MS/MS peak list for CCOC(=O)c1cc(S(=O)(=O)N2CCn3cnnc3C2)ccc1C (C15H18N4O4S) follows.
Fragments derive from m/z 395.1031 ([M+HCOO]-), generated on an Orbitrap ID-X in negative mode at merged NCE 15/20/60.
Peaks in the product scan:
MZ  I  Ion
44.9977  1.00  CHO2-
126.0303  0.08
349.0970  0.07  C15H17N4O4S-
